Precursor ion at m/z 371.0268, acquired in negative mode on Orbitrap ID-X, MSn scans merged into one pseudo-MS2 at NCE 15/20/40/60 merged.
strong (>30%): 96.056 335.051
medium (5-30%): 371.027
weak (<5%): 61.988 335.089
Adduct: [M+Cl]-
Neutral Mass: 336.0586
Formula: C14H17BrN4O
Smiles: Cc1nc(C)n(CC(C)C(=O)Nc2ccc(Br)cc2)n1
